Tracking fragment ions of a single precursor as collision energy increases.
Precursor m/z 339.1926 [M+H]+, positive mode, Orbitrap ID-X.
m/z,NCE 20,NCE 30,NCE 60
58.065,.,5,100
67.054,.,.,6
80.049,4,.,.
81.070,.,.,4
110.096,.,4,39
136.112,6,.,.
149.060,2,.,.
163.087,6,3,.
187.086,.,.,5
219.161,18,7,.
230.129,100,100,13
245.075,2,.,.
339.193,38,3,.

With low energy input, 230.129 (C13H16N3O+) is the prominent product ion; with high energy input, 58.065 (C3H8N+) is.
1. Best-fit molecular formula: C18H22N6O
2. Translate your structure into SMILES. N#Cc1ccnc(OCC2CCCN(Cc3nnc4n3CCC4)C2)c1
